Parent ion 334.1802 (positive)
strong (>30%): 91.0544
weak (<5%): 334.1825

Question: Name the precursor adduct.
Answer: [M+H]+
Question: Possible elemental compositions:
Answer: C22H23NO2 (+0.1 ppm), C14H25ClFN5O (-0.7 ppm), C17H24ClN5 (+2.7 ppm); 16 CHNOPSFCl formulas within 5 ppm
Question: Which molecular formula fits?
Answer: C22H23NO2
Question: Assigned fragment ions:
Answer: 91.0544 C7H7+
Question: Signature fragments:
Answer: 91.0544 = benzyl/tropylium
Question: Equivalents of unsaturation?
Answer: 12
Question: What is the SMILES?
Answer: CCCCc1c(O)cc(-c2ccccc2)n(Cc2ccccc2)c1=O
Question: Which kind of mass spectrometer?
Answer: Orbitrap ID-X
Question: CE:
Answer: NCE 45%
